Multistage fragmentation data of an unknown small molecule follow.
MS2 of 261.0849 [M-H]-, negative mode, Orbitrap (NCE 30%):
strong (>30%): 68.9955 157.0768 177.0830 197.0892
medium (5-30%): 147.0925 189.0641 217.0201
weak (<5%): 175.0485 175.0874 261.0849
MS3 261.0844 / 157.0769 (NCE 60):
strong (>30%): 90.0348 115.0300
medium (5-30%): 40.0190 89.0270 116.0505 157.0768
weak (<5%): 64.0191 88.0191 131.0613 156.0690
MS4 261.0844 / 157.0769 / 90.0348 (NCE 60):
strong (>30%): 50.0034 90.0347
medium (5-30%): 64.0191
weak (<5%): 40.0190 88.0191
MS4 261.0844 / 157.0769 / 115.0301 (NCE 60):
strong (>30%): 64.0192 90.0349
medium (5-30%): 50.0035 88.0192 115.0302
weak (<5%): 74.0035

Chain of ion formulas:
C11H12F3N2O2-, minus CH3F3O2 gives C10H9N2-, minus C4H5N gives C6H4N-
C11H12F3N2O2-, minus CH3F3O2 gives C10H9N2-, minus C3H6 gives C7H3N2-
Molecular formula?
C11H13F3N2O2
SMILES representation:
C1CCc2c1c(C(F)(F)F)nn2C(CC)C(=O)O
